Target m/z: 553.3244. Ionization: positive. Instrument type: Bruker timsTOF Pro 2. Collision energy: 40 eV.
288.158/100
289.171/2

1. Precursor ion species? [2M+Na]+
2. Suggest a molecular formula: C15H23NO3
